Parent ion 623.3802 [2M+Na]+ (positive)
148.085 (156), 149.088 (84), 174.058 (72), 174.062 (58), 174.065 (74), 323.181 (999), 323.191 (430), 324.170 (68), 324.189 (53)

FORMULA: C17H24N4O
FRAGMENTS: 148.085 C6H11N3Na+
SMILES: CC(C)C(NC(=O)NCCCn1cccn1)c1ccccc1
INSTRUMENT: Bruker timsTOF Pro 2
COLLISION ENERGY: 60 eV
CCS: 250.3
